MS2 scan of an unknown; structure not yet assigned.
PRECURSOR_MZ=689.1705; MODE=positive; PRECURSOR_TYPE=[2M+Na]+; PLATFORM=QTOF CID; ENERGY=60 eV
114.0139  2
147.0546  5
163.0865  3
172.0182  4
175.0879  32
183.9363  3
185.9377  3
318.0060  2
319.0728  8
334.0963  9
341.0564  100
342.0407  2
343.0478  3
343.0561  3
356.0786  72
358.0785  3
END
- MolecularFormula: C14H15N5O3S
- Structure, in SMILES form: CCOc1ccc(-c2noc(Cn3cnnc3S(C)=O)n2)cc1
